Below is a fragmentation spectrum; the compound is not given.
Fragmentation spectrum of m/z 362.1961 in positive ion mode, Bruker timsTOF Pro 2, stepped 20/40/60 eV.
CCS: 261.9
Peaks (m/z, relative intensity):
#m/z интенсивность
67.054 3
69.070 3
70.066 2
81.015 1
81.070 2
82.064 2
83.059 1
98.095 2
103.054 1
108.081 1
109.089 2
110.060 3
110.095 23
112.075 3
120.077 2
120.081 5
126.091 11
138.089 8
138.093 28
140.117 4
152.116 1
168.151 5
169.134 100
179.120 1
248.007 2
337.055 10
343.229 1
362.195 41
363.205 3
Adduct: [M+Na]+
Neutral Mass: 339.2059
Precursor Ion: C19H25N5NaO+
Fragments: 169.134 C9H17N2O+; 138.093 C8H12NO+; 110.095 C5H13NNa+
Formula: C19H25N5O
Rdbe: 10
Groups: amide; tertiary amine; benzene ring; pyrrolidine
Smiles: O=C(CN1CCCC1Cn1cncn1)NC1CCCc2ccccc21
Name: N-(1,2,3,4-tetrahydronaphthalen-1-yl)-2-{2-[(1H-1,2,4-triazol-1-yl)methyl]pyrrolidin-1-yl}acetamide
